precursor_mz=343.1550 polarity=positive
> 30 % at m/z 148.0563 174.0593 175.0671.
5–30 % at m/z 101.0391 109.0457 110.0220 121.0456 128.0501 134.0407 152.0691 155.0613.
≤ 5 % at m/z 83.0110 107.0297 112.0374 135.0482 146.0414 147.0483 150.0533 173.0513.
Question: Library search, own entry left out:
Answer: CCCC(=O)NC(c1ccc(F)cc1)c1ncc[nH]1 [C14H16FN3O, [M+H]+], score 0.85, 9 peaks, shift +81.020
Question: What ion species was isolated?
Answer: [M+H]+
Question: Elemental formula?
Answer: C16H18F4N4
Question: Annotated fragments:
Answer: 175.0671 C10H8FN2+, 174.0593 C10H7FN2+, 152.0691 C6H9F3N+, 148.0563 C9H7FN+, 121.0456 C8H6F+
Question: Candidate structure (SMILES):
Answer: C(F)(F)(F)CN1CCC(NC(c2ccc(F)cc2)c2ncc[nH]2)C1
Question: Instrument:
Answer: Bruker timsTOF Pro 2
Question: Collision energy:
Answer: 60 eV
Question: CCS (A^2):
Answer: 171.9
